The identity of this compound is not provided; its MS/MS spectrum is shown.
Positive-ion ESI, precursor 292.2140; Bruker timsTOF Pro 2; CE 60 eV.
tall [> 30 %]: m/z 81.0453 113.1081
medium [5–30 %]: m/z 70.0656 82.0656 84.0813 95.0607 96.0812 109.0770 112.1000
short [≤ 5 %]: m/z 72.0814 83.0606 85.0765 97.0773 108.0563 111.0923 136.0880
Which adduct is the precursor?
[M+H]+
Formula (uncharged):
C15H25N5O
Give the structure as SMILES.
O=C(CN1CCCN(Cc2cnc[nH]2)CC1)N1CCCC1
